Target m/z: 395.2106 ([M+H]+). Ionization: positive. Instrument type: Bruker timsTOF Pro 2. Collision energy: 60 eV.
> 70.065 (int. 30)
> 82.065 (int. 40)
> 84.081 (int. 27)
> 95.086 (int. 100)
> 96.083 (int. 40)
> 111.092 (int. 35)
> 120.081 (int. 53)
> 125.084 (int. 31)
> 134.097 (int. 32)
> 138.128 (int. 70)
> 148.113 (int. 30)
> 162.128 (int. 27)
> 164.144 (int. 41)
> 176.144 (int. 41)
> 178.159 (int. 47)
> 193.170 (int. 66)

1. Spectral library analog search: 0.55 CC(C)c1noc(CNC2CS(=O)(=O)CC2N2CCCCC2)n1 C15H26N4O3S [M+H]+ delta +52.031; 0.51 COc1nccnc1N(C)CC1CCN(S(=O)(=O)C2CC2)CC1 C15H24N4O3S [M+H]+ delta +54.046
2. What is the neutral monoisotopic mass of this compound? 394.2023
3. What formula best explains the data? C21H31ClN2O3
4. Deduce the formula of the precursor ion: C21H32ClN2O3+
5. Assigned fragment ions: 193.170 C12H21N2+, 178.159 C12H20N+, 176.144 C12H18N+, 164.144 C11H18N+, 138.128 C9H16N+, 120.081 C8H10N+, 95.086 C7H11+, 82.065 C5H8N+
6. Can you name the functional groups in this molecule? amide, alcohol, tertiary amine, benzene ring, piperidine, aryl chloride
7. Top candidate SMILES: CC(Oc1ccccc1Cl)C(=O)NC1CCN(CC2(O)CCCCC2)CC1
